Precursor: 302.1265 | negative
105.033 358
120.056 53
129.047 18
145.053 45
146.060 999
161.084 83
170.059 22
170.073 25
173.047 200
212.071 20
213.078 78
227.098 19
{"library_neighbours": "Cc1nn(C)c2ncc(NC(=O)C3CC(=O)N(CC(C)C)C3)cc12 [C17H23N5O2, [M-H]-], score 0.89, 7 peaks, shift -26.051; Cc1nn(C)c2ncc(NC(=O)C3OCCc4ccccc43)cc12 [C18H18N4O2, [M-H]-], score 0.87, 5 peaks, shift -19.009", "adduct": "[M-H]-", "candidate_formulas": "C14H17N5O3 (+2.1 ppm), C12H14FN9 (-6.1 ppm), C9H23FN3O5P (-7.1 ppm), C9H23F2N5S2 (-8.3 ppm); 29 CHNOPSFCl formulas within 10 ppm", "formula": "C14H17N5O3", "smiles": "Cc1nn(C)c2ncc(NC(=O)NC3(C)CCOC3=O)cc12", "instrument": "Bruker timsTOF Pro 2", "collision_energy": "60 eV", "ccs": "180.7"}
